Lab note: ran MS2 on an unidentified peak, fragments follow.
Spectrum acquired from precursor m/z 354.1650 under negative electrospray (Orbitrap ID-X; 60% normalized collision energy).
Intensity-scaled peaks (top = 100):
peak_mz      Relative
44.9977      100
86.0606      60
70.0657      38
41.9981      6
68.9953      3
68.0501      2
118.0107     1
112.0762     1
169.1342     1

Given [M+HCOO]-, one obtains M = 354.1650 - 44.9982 = 309.1668 Da.
Mass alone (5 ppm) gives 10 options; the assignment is C13H22F3N3O2, error +1.2 ppm, RDBE 3.
Fragment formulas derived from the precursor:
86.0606 C4H8NO-, loss of C10H15F3N2O3
70.0657 C4H8N-, loss of C10H15F3N2O4
41.9981 CNO-, loss of C13H23F3N2O3; cyanate
Substructure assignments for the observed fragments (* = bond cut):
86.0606 *N(*)C(=O)C(C)C
All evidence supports C13H22F3N3O2 with the connectivity CC(C)C(=O)N1CCCN(C(=O)NC(C)C(F)(F)F)CC1.
